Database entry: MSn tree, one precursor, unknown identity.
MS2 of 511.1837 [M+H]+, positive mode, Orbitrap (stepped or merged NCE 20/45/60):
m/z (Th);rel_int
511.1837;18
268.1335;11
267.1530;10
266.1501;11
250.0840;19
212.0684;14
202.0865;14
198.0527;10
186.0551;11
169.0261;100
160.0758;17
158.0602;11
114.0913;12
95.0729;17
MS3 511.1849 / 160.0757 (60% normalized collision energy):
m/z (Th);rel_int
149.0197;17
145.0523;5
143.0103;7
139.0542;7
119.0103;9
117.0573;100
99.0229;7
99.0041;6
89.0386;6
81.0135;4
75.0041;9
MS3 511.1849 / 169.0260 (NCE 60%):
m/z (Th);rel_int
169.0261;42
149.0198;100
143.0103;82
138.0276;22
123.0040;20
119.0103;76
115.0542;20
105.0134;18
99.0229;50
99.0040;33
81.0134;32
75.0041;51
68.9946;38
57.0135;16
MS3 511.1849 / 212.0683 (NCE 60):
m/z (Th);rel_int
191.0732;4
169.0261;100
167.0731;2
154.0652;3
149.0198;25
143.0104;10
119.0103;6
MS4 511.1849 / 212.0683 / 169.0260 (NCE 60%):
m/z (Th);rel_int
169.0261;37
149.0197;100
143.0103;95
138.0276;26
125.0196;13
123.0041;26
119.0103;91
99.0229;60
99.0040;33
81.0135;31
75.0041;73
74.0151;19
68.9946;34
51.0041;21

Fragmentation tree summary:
C28H26F3N2O4+, minus C18H16F3NO3 gives C10H10NO+
C28H26F3N2O4+, minus C19H22N2O4 gives C9H4F3+
C28H26F3N2O4+, minus C17H17NO4 gives C11H9F3N+, minus C2H5N gives C9H4F3+
Formula: C28H25F3N2O4
Smiles: COc1ccc2nccc(C(=O)CCC3CCN(CC#Cc4cc(F)cc(F)c4F)CC3C(=O)O)c2c1
